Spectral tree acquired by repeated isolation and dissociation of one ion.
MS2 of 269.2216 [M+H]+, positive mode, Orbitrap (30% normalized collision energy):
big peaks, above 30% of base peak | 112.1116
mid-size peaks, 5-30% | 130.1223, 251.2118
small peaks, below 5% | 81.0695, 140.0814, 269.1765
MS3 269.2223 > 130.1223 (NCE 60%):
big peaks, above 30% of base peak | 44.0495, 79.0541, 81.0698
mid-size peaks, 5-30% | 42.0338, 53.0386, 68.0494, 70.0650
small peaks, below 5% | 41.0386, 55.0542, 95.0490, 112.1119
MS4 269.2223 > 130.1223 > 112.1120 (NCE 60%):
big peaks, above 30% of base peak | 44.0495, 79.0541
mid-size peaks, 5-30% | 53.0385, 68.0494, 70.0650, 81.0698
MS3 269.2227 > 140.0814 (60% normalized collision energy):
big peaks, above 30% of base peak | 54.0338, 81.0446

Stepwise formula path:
C15H29N2O2+ -(C8H13NO)-> C7H16NO+ -(H2O)-> C7H14N+
Provide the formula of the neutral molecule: C15H28N2O2. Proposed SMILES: CN(CC1(O)CCCC1)C(=O)NC1CCCCCC1.
